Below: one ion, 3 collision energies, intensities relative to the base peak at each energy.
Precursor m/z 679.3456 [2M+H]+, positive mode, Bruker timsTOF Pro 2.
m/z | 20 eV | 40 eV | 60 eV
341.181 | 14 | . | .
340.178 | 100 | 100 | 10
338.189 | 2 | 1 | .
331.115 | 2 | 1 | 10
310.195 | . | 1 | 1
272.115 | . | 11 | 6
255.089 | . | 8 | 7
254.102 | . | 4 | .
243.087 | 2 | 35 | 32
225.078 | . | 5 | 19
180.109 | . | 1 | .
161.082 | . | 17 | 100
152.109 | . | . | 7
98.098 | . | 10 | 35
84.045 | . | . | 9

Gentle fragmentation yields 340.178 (C18H22N5O2+) as the main ion, while stronger fragmentation makes 161.082 (C8H9N4+) the main ion.
Q: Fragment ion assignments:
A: 340.178 C18H22N5O2+; 272.115 C13H14N5O2+; 243.087 C12H11N4O2+; 225.078 C12H9N4O+; 161.082 C8H9N4+; 98.098 C6H12N+
Q: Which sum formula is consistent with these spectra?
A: C18H21N5O2
Q: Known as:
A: 1-cyclopentyl-5-oxo-N-[2-(4H-1,2,4-triazol-3-yl)phenyl]pyrrolidine-3-carboxamide
Q: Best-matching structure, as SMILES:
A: O=C(Nc1ccccc1-c1nnc[nH]1)C1CC(=O)N(C2CCCC2)C1
